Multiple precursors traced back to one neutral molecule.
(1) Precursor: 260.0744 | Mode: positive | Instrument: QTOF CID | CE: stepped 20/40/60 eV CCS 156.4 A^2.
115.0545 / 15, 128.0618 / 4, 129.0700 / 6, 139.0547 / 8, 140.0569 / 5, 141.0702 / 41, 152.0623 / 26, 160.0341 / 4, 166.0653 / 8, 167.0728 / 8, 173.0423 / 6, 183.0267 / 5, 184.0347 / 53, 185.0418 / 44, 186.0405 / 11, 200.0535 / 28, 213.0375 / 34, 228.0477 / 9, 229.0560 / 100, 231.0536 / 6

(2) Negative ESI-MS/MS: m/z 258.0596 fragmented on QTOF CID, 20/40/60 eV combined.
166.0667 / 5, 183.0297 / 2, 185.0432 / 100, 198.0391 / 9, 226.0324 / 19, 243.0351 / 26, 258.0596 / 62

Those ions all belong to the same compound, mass 259.0671 from 260.0744 as [M+H]+, 259.0669 from 258.0596 as [M-H]-.
Question: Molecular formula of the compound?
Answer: C14H13NO2S
Question: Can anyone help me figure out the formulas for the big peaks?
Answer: from the [M-H]- precursor, 243.0351 C13H9NO2S-, 226.0324 C13H8NOS-, 198.0391 C12H8NS-, 185.0432 C12H9S-
Question: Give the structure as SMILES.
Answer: c12ccccc1CCc1cc(C(=O)NOC)sc1-2
